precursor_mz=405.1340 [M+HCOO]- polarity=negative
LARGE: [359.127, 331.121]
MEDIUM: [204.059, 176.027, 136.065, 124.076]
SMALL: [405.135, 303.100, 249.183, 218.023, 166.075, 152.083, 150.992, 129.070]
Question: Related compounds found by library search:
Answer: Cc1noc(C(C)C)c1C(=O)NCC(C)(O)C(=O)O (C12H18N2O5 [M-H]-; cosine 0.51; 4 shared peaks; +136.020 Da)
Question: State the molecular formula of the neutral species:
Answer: C18H21ClN4O2
Question: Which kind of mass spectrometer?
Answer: Bruker timsTOF Pro 2
Question: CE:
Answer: stepped 20/40/60 eV
Question: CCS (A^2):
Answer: 211.6
